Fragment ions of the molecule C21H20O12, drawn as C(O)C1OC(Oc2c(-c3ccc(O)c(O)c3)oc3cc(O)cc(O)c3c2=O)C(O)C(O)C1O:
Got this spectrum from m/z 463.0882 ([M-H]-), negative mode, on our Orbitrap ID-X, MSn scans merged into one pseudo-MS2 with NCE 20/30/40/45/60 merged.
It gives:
m/z: 63.0239, 65.0032, 83.0138, 107.0138, 108.0216, 121.0295, 151.0036, 178.9983, 199.0395, 227.0342, 243.0288, 255.0287, 271.0234, 300.0257, 301.0335, 463.0857
RelativeIntensity: 8, 14, 7, 14, 7, 10, 43, 9, 7, 7, 15, 41, 84, 100, 69, 41
assignment: C5H3-, C4HO-, C4H3O2-, C6H3O2-, C6H4O2-, -, C7H3O4-, -, -, -, -, C14H7O5-, C14H7O6-, C15H8O7-, C15H9O7-, C21H19O12-
